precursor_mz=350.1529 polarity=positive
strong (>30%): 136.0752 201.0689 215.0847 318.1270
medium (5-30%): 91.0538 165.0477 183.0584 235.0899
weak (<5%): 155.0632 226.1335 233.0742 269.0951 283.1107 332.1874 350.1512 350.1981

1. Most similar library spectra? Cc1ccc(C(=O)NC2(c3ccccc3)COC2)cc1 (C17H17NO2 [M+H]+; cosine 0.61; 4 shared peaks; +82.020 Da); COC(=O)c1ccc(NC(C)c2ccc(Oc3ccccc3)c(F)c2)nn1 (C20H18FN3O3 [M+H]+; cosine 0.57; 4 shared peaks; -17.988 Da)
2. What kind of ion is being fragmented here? [M+H]+
3. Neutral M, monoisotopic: 349.1460
4. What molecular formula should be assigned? C17H23N3O3S
5. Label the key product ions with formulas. 318.1270 C16H20N3O2S+, 201.0689 C8H13N2O2S+, 136.0752 C8H10NO+
6. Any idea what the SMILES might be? COC(=O)c1nc(NC(=O)CCCn2cccc2)sc1CC(C)C
7. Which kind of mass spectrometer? Orbitrap ID-X
8. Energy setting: NCE 30%
